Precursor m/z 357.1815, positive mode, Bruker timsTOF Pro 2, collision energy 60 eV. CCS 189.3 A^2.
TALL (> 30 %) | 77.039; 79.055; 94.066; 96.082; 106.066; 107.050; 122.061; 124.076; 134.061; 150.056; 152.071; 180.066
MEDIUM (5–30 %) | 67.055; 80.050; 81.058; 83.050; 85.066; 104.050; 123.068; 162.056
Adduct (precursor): [M+H]+
Which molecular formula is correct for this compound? C20H24N2O4
Identify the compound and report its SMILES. CC1(C)CN(C(=O)c2coc(C3CCOCC3)n2)Cc2ccccc2O1
